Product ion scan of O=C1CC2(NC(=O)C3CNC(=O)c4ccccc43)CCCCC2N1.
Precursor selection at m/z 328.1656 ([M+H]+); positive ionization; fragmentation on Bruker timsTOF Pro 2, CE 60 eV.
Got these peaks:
138.092 100 C8H12NO+
121.065 44 C8H9O+
95.086 43 C7H11+
93.070 29 C7H9+
77.039 25 C6H5+
134.061 23 C8H8NO+
91.055 21 C7H7+
103.055 17 C8H7+
128.050 16 C9H6N+
79.055 15 C6H7+
116.050 12 C8H6N+
